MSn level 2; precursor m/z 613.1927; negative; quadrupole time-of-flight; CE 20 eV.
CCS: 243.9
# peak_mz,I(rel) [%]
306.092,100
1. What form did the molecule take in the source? [2M-H]-
2. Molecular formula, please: C14H17N3O3S
3. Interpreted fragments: 306.092 C14H16N3O3S-
